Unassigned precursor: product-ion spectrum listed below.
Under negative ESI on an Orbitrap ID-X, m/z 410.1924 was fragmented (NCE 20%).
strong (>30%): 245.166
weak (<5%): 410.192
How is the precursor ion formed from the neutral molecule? [M-H]-. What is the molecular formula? C23H29N3O2S. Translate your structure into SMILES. CSc1cccc(NC(=O)N2CCCC(C)(C(=O)NCc3ccc(C)cc3)C2)c1. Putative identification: 3-METHYL-N3-[(4-METHYLPHENYL)METHYL]-N1-[3-(METHYLSULFANYL)PHENYL]PIPERIDINE-1,3-DICARBOXAMIDE.
